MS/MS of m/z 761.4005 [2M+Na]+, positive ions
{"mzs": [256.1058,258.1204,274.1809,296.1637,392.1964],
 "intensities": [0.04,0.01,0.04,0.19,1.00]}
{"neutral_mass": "369.2052", "formula": "C21H27N3O3", "name": "N-[4-(pyrazin-2-yloxy)cyclohexyl]-2-(2,4,6-trimethylphenoxy)acetamide", "smiles": "N(C(=O)COc1c(C)cc(C)cc1C)C1CCC(Oc2cnccn2)CC1", "instrument": "Bruker timsTOF Pro 2", "collision_energy": "60 eV", "ccs": "297.9"}
